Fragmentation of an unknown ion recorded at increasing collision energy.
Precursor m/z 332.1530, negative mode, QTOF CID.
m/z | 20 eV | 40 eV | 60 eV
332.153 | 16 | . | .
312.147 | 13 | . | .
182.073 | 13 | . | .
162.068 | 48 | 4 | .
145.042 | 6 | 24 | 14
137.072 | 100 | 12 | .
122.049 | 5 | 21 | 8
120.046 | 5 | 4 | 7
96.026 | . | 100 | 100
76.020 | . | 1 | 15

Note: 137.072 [C7H9N2O-] is the top peak at low CE, replaced by 96.026 [C5H3FN-] once the energy is high.
- Ionization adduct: [M-H]-
- Assigned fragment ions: 312.147 C16H18N5O2-, 182.073 C8H9FN3O-, 162.068 C8H8N3O-, 137.072 C7H9N2O-, 96.026 C5H3FN-, 76.020 C5H2N-
- What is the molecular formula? C16H20FN5O2
- Annotated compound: N-[1-(3-fluoropyridin-4-yl)ethyl]-3-(3-methyl-1,2,4-oxadiazol-5-yl)piperidine-1-carboxamide
- What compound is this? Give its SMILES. Cc1noc(C2CCCN(C(=O)NC(C)c3ccncc3F)C2)n1
